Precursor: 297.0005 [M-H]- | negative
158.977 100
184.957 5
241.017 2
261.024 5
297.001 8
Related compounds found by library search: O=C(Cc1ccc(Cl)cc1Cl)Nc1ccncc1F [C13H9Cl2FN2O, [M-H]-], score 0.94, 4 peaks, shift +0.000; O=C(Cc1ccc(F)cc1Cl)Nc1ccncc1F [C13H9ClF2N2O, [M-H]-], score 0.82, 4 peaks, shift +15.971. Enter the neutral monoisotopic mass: 298.0076. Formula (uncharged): C13H9Cl2FN2O. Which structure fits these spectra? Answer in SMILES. O=C(Cc1cc(Cl)ccc1Cl)Nc1ccncc1F. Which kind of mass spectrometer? Bruker timsTOF Pro 2. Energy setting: 20 eV. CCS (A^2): 163.4.
